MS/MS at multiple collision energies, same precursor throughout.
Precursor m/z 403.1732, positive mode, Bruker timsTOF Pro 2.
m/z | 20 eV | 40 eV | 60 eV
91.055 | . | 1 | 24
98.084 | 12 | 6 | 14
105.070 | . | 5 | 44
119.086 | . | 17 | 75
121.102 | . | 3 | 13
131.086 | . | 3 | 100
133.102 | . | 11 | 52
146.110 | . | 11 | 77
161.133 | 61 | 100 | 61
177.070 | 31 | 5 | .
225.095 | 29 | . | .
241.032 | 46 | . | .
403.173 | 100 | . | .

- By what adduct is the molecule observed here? [M+H]+
- Molecular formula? C18H30N2O4S2
- SMILES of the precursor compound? Cc1cc(C(C)(C)C)cc(C)c1S(=O)(=O)N1CCCN(S(C)(=O)=O)CC1
